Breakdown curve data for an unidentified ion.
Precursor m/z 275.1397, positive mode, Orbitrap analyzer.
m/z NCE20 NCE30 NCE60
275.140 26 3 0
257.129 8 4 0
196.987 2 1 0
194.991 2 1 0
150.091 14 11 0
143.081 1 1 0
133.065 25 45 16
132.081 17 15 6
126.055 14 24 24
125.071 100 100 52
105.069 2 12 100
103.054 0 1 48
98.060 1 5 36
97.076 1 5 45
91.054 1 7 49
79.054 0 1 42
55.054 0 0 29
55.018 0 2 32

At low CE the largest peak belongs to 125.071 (C6H9N2O+); by high CE, 105.069 (C8H9+) is largest.
ADDUCT: [M+H]+
FRAGMENTS: 150.091 C9H12NO+, 133.065 C9H9O+, 132.081 C9H10N+, 126.055 C6H8NO2+, 125.071 C6H9N2O+, 105.069 C8H9+, 103.054 C8H7+, 98.060 C5H8NO+
FORMULA: C15H18N2O3
SMILES: O=C(CC1CCNC1=O)NC1(c2ccccc2)COC1
